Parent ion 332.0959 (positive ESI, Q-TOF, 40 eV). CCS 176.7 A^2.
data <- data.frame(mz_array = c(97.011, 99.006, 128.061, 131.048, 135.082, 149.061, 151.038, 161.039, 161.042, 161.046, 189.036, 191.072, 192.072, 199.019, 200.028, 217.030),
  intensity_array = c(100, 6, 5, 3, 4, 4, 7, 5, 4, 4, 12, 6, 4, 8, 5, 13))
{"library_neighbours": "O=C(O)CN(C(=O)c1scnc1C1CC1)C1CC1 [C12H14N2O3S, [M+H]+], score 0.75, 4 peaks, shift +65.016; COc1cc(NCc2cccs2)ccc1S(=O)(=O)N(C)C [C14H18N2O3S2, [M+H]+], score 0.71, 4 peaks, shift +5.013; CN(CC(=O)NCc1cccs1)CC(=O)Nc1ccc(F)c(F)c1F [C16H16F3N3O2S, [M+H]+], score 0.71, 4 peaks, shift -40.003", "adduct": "[M+H]+", "formula": "C17H17NO4S", "fragments": "217.030 C12H9O2S+; 189.036 C11H9OS+; 97.011 C5H5S+", "smiles": "O=C(O)C1CCCN1C(=O)c1cccc(OCc2cccs2)c1"}
